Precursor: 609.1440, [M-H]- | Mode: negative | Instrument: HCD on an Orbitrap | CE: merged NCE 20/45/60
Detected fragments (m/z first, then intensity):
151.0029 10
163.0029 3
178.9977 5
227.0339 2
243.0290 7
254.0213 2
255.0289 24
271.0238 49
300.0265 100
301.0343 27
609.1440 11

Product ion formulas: 301.0343 C15H9O7-, 300.0265 C15H8O7-, 271.0238 C14H7O6-. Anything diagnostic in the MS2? 151.0029 = flavonoid A-ring RDA ion (1,3A-). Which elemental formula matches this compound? C27H30O16. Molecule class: Flavonoid glycosides. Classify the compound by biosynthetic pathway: Shikimates and Phenylpropanoids; Flavonoids; Flavonols. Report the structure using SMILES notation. CC1OC(OCC2OC(Oc3c(-c4ccc(O)c(O)c4)oc4cc(O)cc(O)c4c3=O)C(O)C(O)C2O)C(O)C(O)C1O. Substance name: RUTIN. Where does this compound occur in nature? Hypericum perforatum, Styphnolobium japonicum, Vitis vinifera, Ginkgo biloba, among others.
